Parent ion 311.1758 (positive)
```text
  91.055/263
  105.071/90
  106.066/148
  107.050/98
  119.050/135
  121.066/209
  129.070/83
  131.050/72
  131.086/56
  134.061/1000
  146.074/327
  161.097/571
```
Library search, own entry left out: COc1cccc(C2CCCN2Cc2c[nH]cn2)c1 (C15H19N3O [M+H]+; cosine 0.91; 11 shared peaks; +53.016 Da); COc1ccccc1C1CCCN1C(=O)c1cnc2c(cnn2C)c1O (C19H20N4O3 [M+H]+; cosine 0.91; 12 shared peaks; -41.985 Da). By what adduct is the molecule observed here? [M+H]+. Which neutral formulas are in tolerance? C19H22N2O2 (+1.3 ppm), C17H21F3N2 (+9.2 ppm), C15H18N8 (+9.9 ppm); 26 CHNOPSFCl formulas within 10 ppm. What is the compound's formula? C19H22N2O2. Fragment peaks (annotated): 161.097 C11H13O+, 146.074 C10H10O+, 134.061 C8H8NO+. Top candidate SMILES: COc1ccccc1C1CCCN1Cc1cccc(C(N)=O)c1. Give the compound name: 3-{[2-(2-methoxyphenyl)pyrrolidin-1-yl]methyl}benzamide. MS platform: Bruker timsTOF Pro 2. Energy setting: 40 eV. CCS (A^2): 170.6.
